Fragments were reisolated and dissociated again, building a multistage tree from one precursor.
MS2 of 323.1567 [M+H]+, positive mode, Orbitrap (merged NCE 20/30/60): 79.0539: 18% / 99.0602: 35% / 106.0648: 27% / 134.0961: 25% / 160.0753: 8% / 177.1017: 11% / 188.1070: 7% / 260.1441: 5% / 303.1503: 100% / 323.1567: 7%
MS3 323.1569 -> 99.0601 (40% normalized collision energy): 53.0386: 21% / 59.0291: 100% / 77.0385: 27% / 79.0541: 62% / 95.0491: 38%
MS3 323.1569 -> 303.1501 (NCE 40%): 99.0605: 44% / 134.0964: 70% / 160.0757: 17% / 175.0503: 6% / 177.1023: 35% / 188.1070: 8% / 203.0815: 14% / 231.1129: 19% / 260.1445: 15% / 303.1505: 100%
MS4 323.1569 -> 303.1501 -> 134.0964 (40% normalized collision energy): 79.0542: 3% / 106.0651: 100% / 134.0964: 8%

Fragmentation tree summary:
C17H21F2N2O2+ -(C11H13FN2O2)-> C6H8F+
C17H21F2N2O2+ -(FH)-> C17H20FN2O2+ -(C8H8FNO2)-> C9H12N+
{"formula": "C17H20F2N2O2", "smiles": "NC(=O)c1cccc2c1CCCN2C(=O)C1CCC(F)(F)CC1"}
